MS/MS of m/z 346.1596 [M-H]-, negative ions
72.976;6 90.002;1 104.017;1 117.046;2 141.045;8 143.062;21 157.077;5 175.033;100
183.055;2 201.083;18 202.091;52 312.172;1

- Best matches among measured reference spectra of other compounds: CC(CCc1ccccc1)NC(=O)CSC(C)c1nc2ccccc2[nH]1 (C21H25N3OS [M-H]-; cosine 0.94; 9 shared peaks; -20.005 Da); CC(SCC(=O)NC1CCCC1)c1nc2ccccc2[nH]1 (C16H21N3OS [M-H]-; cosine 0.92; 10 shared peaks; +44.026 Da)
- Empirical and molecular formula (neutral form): C18H25N3O2S
- Fragment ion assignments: 202.091 C9H16NO2S-; 201.083 C9H15NO2S-; 175.033 C9H7N2S-; 143.062 C9H7N2-; 72.976 C2HOS-
- What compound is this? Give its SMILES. CC(SCC(=O)NCC1(O)CCCCC1)c1nc2ccccc2[nH]1
- MS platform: Bruker timsTOF Pro 2
- Energy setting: 40 eV
- Collision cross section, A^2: 183.5
